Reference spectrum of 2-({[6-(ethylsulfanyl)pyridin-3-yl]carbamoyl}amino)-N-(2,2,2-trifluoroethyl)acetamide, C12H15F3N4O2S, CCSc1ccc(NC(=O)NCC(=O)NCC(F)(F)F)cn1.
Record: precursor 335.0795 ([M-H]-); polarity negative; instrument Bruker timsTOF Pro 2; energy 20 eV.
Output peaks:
S [over 30%]: m/z 155.0440, 161.0174, 181.0236
M [5 to 30%]: m/z 153.0492
W [up to 5%]: m/z 124.0103, 135.0383
CCS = 176.4
